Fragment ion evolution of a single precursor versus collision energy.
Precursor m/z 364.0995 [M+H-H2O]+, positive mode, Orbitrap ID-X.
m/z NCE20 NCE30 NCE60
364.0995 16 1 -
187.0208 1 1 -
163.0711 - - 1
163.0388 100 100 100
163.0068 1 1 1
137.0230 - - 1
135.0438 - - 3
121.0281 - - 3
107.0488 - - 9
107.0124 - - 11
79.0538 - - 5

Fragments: 163.0388 C9H7O3+; 107.0124 C6H3O2+
Formula: C21H19NO4S
Smiles: O=C(NCC(O)c1ccc(-c2cccs2)cc1)c1cccc2c1OCCO2
